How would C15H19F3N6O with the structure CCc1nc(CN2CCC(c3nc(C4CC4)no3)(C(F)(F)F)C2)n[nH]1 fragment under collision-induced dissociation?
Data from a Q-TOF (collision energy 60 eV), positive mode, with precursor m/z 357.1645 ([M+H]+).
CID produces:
77.0204 -> I=4 <C3H3F2+>
80.0499 -> I=7
81.0582 -> I=3
89.0205 -> I=40 <C4H3F2+>
95.0611 -> I=15
98.0409 -> I=6
98.0718 -> I=5 <C4H8N3+>
103.0365 -> I=7
109.0265 -> I=46 <C4H4F3+>
110.0719 -> I=34
116.0306 -> I=4 <C5H4F2N+>
117.0153 -> I=10
118.0470 -> I=11 <C5H6F2N+>
130.0466 -> I=13 <C6H6F2N+>
137.0214 -> I=40
138.0532 -> I=6 <C5H7F3N+>
146.0417 -> I=18
148.0368 -> I=3 <C6H5F3N+>
150.0531 -> I=100 <C6H7F3N+>
208.0889 -> I=3 <C10H11FN3O+>
Collision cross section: 179.3
